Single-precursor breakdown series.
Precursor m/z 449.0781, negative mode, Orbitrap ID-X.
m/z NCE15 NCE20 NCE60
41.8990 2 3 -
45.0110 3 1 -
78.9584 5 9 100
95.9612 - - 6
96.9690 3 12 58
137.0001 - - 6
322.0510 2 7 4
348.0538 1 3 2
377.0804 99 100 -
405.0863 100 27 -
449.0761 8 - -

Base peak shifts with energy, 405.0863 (C16H15FN6O4P-) first, then 78.9584 (O3P-) at the top of the ramp.
Anyone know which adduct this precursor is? [M-H]-
Which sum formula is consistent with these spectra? C17H16FN6O6P
So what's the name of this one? Tedizolid phosphate
Annotated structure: Cn1nnc(-c2ccc(-c3ccc(N4CC(COP(=O)(O)O)OC4=O)cc3F)cn2)n1
